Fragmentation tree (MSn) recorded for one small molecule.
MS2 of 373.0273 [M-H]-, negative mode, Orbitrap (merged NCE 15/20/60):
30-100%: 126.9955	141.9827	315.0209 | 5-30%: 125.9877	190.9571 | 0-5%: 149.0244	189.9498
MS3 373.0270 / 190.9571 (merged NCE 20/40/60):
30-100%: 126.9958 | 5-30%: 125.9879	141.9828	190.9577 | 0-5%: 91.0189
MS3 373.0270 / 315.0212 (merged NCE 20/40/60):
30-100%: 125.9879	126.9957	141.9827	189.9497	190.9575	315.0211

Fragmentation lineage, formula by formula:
C14H14ClN2O6S-, minus C8H10N2O3 gives C6H4ClO3S-
C14H14ClN2O6S-, minus C2H2O2 gives C12H12ClN2O4S-
{"formula": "C14H15ClN2O6S", "smiles": "CCc1onc(C)c1NS(=O)(=O)c1ccc(OCC(=O)O)c(Cl)c1"}
